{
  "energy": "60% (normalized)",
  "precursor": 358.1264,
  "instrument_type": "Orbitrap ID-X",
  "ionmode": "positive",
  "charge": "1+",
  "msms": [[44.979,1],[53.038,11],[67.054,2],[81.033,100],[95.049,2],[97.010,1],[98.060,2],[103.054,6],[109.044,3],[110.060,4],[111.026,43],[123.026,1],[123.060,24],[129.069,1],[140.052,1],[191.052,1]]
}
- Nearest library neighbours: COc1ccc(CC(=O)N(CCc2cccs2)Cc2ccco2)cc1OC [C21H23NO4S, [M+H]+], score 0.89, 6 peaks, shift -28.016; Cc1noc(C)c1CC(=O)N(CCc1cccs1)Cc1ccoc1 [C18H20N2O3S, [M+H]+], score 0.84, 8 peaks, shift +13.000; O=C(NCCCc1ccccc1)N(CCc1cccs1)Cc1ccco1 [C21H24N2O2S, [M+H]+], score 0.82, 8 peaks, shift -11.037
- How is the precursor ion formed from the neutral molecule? [M+H]+
- Formula: C20H20FNO2S
- Precursor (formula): C20H21FNO2S+
- Molecular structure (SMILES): O=C(CCc1ccccc1F)N(CCc1cccs1)Cc1ccoc1
